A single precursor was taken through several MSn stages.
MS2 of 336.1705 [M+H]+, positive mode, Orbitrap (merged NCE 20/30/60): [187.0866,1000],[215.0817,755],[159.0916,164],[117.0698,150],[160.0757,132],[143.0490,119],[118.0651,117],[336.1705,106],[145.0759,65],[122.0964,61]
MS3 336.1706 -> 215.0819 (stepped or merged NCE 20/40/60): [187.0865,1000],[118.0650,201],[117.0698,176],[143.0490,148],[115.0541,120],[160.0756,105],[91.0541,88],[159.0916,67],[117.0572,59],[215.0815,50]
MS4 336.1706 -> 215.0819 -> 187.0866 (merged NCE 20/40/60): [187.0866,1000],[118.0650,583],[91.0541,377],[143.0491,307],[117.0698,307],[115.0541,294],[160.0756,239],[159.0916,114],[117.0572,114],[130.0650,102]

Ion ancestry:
C20H22N3O2+ -(C8H11N)-> C12H11N2O2+ -(CO)-> C11H11N2O+
formula	C20H21N3O2
smiles	Cc1ccc(NC(=O)Cn2[nH]c(-c3ccc(C)cc3)cc2=O)cc1C
name	N-(3,4-DIMETHYLPHENYL)-2-[3-(4-METHYLPHENYL)-5-OXO-2,5-DIHYDRO-1H-PYRAZOL-1-YL]ACETAMIDE
